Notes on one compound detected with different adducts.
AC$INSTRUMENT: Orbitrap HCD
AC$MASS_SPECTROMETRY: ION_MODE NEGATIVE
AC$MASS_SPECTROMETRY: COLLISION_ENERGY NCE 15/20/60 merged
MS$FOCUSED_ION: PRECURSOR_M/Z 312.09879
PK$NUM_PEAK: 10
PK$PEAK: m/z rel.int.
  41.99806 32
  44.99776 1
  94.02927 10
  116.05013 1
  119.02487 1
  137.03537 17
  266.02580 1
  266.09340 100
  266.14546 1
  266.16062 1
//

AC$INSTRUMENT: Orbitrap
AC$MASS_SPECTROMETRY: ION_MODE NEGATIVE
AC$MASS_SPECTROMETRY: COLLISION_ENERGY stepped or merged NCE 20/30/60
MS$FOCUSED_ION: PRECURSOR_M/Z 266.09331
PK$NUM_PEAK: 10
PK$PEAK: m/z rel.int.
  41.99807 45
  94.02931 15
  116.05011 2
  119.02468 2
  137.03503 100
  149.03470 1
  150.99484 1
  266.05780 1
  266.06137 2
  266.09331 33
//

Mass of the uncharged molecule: 267.1006 from 312.09879 as [M+HCOO]-, 267.1006 from 266.09331 as [M-H]-.
1. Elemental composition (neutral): C15H13N3O2
2. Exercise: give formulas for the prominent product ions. from the [M-H]- precursor, 137.03503 C6H5N2O2-, 94.02931 C5H4NO-, 41.99807 CNO-
3. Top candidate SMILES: O=C(NCc1cc2ccccc2[nH]1)c1cc[nH]c(=O)c1
